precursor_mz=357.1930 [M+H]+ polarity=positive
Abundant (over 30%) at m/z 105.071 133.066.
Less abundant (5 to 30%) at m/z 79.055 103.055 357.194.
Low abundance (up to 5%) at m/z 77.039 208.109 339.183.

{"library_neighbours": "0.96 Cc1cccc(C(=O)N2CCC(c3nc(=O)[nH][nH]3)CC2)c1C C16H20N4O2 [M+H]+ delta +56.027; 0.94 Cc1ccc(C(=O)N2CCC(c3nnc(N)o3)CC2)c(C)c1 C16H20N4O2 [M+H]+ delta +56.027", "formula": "C19H24N4O3", "precursor_ion": "C19H25N4O3+", "diagnostic_ions": "77.039 = phenyl", "smiles": "Cc1ccc(C)c(C(=O)NC2CCCCN(Cc3nc(C)no3)C2=O)c1", "instrument": "Bruker timsTOF Pro 2", "collision_energy": "20/40/60 eV combined", "ccs": "184.4"}
